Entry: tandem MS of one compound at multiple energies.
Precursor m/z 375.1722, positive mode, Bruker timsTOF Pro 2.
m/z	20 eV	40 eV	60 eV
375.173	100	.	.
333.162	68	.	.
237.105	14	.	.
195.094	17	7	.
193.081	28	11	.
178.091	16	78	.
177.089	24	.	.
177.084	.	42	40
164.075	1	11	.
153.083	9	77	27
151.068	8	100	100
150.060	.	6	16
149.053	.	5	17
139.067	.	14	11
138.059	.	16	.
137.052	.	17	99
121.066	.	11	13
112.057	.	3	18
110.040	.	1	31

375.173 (C20H24FN2O4+) dominates at low energy and 151.068 (C8H8FN2+) at high energy.
Question: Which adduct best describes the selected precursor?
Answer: [M+H]+
Question: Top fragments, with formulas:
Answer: 333.162 C18H22FN2O3+, 237.105 C12H14FN2O2+, 195.094 C10H12FN2O+, 178.091 C10H11FN2+, 177.084 C10H10FN2+, 164.075 C9H9FN2+, 153.083 C8H10FN2+, 151.068 C8H8FN2+
Question: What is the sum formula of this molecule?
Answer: C20H23FN2O4
Question: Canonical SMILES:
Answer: C1(=O)CCN(CC(O)COc2ccc(OCC)cc2)c2ccc(F)cc2N1
Question: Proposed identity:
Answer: 5-[3-(4-ethoxyphenoxy)-2-hydroxypropyl]-8-fluoro-2,3,4,5-tetrahydro-1H-1,5-benzodiazepin-2-one
